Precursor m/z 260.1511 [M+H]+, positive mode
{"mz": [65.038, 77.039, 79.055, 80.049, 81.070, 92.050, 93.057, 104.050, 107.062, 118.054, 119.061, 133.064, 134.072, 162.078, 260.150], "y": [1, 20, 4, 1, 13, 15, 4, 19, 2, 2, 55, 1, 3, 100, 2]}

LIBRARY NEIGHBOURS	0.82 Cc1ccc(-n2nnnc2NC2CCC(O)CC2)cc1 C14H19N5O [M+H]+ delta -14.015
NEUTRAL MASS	259.1433
FORMULA	C13H17N5O
GROUPS	alcohol; benzene ring
SMILES	OC1CCC(Nc2nnnn2-c2ccccc2)CC1
INSTRUMENT	Bruker timsTOF Pro 2
COLLISION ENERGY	20/40/60 eV combined
CCS	163.4
